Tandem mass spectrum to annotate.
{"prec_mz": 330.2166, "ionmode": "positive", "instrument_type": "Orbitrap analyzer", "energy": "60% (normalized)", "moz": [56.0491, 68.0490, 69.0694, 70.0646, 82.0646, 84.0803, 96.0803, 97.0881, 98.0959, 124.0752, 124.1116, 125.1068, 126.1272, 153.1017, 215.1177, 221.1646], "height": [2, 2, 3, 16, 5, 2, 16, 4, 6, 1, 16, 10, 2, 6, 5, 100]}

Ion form [M+H]+; neutral M computed as 330.2166 - 1.0073 = 329.2093.
Mass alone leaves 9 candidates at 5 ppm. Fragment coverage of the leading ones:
C14H28ClN7 -0.4 ppm, 96%
C12H24FN9O +1.6 ppm, 46%
C19H27N3O2 -3.0 ppm, 100%
C10H29FN7O2P -3.4 ppm, 71%
C11H29ClFN7O -3.9 ppm, 54%
Fragments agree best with C19H27N3O2, which has 8 rings plus double bonds and a -3.0 ppm error.
Annotated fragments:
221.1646 C13H21N2O+, loss of C6H7NO
153.1017 C8H13N2O+, loss of C11H15NO
125.1068 C7H13N2+, loss of C12H15NO2
124.1116 C8H14N+, loss of C11H14N2O2
98.0959 C6H12N+, loss of C13H16N2O2
96.0803 C6H10N+, loss of C13H18N2O2
70.0646 C4H8N+, loss of C15H20N2O2; pyrrolinium (proline/pyrrolidine immonium)
Verdict: Cc1cc(OCC2CCN(C3CCN(C4CC4)C3=O)CC2)ccn1 (formula C19H27N3O2).
